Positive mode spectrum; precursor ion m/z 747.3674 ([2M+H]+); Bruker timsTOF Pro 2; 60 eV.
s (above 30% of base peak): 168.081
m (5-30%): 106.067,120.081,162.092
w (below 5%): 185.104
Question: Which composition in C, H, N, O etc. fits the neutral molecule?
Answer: C23H23N3O2
Question: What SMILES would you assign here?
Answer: c1ccc(C(NC(=O)C(Cc2ccccc2)NC(C)=O)c2ccccc2)cn1
